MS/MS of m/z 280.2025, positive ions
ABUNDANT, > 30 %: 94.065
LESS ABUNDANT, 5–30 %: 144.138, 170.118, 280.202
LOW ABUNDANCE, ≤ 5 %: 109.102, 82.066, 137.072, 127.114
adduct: [M+H]+
formula: C15H25N3O2
fragments: 170.118 C9H16NO2+; 144.138 C8H18NO+; 94.065 C6H8N+
smiles: c1cn(C)cc1CNC(=O)NCC1CCOC1C(C)C
instrument: Bruker timsTOF Pro 2
collision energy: 20 eV
ccs: 166.2
